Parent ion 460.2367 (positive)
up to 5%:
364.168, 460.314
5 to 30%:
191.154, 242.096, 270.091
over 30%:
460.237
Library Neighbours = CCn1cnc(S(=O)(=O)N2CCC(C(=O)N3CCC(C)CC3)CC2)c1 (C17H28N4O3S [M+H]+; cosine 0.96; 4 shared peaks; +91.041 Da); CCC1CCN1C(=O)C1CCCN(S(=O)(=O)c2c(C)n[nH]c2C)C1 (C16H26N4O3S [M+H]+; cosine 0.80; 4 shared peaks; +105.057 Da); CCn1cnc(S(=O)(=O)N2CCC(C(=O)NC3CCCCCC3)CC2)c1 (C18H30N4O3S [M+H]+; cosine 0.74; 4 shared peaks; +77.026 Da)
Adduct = [M+H]+
Formula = C23H33N5O3S
Fragments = 364.168 C18H26N3O3S+, 270.091 C11H16N3O3S+, 242.096 C10H16N3O2S+, 191.154 C12H19N2+
Groups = amide; aniline nitrogen; sulfonamide; benzene ring; piperidine; piperazine; imidazole
Smiles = CCn1cnc(S(=O)(=O)N2CCC(C(=O)N3CCN(c4cc(C)ccc4C)CC3)CC2)c1
Name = 1-(2,5-DIMETHYLPHENYL)-4-{1-[(1-ETHYL-1H-IMIDAZOL-4-YL)SULFONYL]PIPERIDINE-4-CARBONYL}PIPERAZINE
Instrument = Orbitrap ID-X
Collision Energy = NCE 20
